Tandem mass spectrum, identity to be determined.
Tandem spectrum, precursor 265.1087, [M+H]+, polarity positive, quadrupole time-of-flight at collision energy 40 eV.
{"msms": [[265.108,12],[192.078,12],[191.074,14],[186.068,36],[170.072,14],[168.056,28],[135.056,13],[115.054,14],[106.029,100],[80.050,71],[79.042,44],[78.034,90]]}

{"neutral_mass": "264.1011", "precursor_ion": "C15H13N4O+", "formula": "C15H12N4O", "rdbe": "12", "smiles": "O=C(Nc1c[nH]nc1-c1ccccc1)c1cccnc1"}
